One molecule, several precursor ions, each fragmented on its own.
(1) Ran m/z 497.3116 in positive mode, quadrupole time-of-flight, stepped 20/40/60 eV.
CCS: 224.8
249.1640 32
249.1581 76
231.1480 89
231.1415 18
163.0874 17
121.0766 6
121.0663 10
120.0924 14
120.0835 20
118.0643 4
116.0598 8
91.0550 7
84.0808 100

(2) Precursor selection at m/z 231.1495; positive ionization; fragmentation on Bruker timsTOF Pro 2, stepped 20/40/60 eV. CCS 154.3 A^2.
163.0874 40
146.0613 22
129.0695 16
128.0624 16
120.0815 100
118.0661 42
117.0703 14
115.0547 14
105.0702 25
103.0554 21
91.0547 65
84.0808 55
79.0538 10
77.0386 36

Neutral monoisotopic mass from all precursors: 248.1522 from 497.3116 as [2M+H]+; 248.1528 from 231.1495 as [M+H-H2O]+.
Formula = C14H20N2O2
Fragments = from the [2M+H]+ precursor, 163.0874 C9H11N2O+; 121.0766 C7H9N2+; 121.0663 C8H9O+; 91.0550 C7H7+; 84.0808 C5H10N+
Smiles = C1(C)CC(NC(=O)NCc2cccc(CO)c2)C1
